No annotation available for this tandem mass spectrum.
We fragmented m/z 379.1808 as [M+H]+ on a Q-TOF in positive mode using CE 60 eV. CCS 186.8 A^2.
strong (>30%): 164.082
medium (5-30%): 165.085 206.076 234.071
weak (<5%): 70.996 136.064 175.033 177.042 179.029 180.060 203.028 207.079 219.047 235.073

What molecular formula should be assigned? C18H26N4O3S. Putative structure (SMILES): Cc1nn(C)c(=O)c(-c2nc(CN(C)C3(CO)CCOCC3)cs2)c1C.
